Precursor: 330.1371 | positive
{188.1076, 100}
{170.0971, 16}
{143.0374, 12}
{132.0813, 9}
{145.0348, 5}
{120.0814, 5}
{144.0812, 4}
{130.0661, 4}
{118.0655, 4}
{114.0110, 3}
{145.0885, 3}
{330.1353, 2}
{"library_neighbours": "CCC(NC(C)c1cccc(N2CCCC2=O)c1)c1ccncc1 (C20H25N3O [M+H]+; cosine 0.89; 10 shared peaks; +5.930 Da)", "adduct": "[M+H]+", "formula": "C18H20ClN3O", "fragments": "188.1076 C12H14NO+; 170.0971 C12H12N+; 143.0374 C6H8ClN2+; 132.0813 C9H10N+; 120.0814 C8H10N+", "smiles": "CC(NCc1ccncc1Cl)c1cccc(N2CCCC2=O)c1", "instrument": "Bruker timsTOF Pro 2", "collision_energy": "20/40/60 eV combined", "ccs": "168.0"}
